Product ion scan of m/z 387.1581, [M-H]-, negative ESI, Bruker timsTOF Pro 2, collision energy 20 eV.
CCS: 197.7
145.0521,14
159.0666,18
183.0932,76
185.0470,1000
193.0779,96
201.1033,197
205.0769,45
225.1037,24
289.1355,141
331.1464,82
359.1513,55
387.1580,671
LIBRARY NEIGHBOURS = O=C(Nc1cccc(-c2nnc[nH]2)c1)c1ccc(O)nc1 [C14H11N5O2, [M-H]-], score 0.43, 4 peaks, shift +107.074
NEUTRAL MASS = 388.1648
FORMULA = C21H20N6O2
PRECURSOR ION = C21H19N6O2-
FRAGMENTS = 201.1033 C12H13N2O-, 185.0470 C9H5N4O-, 183.0932 C12H11N2-
GROUPS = amide, lactam, benzene ring
SMILES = O=C(Cn1nnc(-c2ccccc2)n1)N1c2ccccc2NC(=O)C12CCCC2
